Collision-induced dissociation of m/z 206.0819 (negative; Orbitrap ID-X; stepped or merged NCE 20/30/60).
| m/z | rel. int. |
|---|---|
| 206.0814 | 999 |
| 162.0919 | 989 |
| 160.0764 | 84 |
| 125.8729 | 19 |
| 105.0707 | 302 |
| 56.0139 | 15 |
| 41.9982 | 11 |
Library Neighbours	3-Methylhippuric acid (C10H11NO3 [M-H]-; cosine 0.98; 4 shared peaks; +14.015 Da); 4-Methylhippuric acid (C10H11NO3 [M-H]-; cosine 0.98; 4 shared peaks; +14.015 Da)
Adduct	[M-H]-
Neutral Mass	207.0895
Candidate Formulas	C9H15F2NS (-0.7 ppm), C11H13NO3 (-1.8 ppm), C5H14N5O2P (+3.2 ppm); 4 CHNOPSFCl formulas within 5 ppm
Formula	C11H13NO3
Fragments	162.0919 C10H12NO-; 160.0764 C10H10NO-; 105.0707 C8H9-
Groups	carboxylic acid, amide, benzene ring
Smiles	Cc1ccc(C(=O)NCC(=O)O)cc1C
Name	3,4-Dimethylhippuric acid
